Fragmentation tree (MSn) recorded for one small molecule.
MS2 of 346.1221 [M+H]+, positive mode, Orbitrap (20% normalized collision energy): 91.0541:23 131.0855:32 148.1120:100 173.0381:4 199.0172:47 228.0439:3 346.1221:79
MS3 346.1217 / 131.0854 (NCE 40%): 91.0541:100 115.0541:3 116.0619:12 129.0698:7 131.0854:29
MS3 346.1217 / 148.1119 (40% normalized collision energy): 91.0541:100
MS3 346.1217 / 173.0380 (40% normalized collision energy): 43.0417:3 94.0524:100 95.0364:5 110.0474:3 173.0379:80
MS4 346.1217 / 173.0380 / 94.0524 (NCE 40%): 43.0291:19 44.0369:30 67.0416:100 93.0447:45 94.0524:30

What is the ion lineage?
C17H20N3O3S+, minus C7H9N3O3S gives C10H11+
C17H20N3O3S+, minus C7H6N2O3S gives C10H14N+
C17H20N3O3S+, minus C11H11NO gives C6H9N2O2S+, minus CH3O2S gives C5H6N2+
{"formula": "C17H19N3O3S", "smiles": "CC1(c2ccccc2)CN(C(=O)Nc2ccc(S(C)(=O)=O)cn2)C1"}
